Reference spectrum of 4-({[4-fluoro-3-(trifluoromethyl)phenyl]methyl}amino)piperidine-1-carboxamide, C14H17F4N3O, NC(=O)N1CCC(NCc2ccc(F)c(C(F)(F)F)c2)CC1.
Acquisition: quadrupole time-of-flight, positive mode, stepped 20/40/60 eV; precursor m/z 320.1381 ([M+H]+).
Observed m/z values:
<pre>
84.082 = 51
110.061 = 21
127.036 = 160
127.087 = 49
177.033 = 1000
260.107 = 49
303.113 = 693
320.139 = 99
</pre>
Collision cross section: 170.6
